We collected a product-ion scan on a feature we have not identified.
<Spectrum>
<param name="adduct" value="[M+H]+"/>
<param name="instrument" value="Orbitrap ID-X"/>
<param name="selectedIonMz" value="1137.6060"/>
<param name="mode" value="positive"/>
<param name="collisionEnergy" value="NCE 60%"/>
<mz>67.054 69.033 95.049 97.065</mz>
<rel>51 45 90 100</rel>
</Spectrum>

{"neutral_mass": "1136.5979", "precursor_ion": "C55H93O24+", "fragments": "69.033 C4H5O+, 67.054 C5H7+", "formula": "C55H92O24", "rdbe": "10", "np_class": "Terpenoids / Steroids / Pregnane steroids", "groups": "alcohol; methoxy; glycoside; steroid-type tetracycle", "smiles": "COC1CC(OC2CCC3(C)C(=CCC4(O)C3C(O)C(O)C3(C)C(C(C)O)CCC43O)C2)OC(C)C1OC1CC(OC)C(OC2CC(OC)C(OC3OC(C)C(OC4OC(CO)C(O)C(O)C4O)C(OC)C3O)C(C)O2)C(C)O1", "reported_from": "Hoya carnosa"}
